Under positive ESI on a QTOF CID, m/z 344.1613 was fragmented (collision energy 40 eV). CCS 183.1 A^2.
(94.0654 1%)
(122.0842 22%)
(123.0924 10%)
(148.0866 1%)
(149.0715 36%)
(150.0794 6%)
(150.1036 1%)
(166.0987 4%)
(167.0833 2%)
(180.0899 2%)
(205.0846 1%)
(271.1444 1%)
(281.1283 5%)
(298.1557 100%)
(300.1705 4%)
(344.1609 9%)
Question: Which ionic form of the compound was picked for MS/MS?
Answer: [M+H]+
Question: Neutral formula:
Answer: C18H21N3O4
Question: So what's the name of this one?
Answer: 2-({5H,6H,7H,8H-imidazo[1,2-a]pyridin-3-yl}formamido)-3-(3-methoxyphenyl)propanoic acid
Question: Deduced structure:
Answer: COc1cccc(CC(NC(=O)c2cnc3n2CCCC3)C(=O)O)c1
